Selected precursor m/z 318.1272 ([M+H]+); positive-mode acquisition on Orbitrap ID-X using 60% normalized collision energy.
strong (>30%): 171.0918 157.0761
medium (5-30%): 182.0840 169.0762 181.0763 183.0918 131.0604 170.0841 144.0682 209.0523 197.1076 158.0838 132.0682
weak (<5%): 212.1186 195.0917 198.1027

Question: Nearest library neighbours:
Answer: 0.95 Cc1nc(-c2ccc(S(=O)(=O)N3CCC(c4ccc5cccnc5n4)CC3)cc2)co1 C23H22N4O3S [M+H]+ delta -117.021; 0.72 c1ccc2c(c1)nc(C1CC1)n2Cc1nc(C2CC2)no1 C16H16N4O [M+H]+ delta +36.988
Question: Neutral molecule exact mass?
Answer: 317.1198
Question: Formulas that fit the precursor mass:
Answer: C16H19N3O2S (+0.4 ppm), C14H13F2N7 (-0.4 ppm), C14H21FNO4P (+2.2 ppm), C11H20ClN7S (+3.1 ppm); 24 CHNOPSFCl formulas within 5 ppm
Question: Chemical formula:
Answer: C16H19N3O2S
Question: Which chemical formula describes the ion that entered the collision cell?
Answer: C16H20N3O2S+
Question: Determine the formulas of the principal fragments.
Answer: 183.0918 C12H11N2+; 182.0840 C12H10N2+; 181.0763 C12H9N2+; 171.0918 C11H11N2+; 170.0841 C11H10N2+; 169.0762 C11H9N2+; 157.0761 C10H9N2+; 131.0604 C8H7N2+
Question: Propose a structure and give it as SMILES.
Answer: O=S(=O)(C1CC1)N1CCC(c2ccc3cccnc3n2)CC1
Question: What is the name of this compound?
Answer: 2-[1-(cyclopropanesulfonyl)piperidin-4-yl]-1,8-naphthyridine
